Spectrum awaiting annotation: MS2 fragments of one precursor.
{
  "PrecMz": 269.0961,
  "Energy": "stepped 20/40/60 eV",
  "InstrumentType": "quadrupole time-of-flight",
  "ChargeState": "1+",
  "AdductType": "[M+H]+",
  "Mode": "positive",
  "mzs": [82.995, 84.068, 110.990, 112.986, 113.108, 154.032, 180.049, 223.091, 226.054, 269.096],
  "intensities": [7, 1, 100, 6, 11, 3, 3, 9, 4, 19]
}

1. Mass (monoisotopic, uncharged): 268.0882
2. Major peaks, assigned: 223.091 C11H15N2OS+, 113.108 C6H13N2+, 110.990 C5H3OS+
3. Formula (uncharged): C12H16N2O3S
4. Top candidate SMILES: C(=O)(O)C(C)N1CCN(C(=O)c2cccs2)CC1
